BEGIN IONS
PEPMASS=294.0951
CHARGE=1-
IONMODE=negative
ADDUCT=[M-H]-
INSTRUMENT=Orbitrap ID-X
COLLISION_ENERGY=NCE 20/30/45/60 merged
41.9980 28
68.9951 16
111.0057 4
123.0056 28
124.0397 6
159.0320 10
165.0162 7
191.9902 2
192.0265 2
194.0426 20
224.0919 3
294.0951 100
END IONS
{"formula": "C12H16F3NO4", "smiles": "CC(C)(C)OC(=O)N1CCC(=O)C(C(=O)C(F)(F)F)C1"}
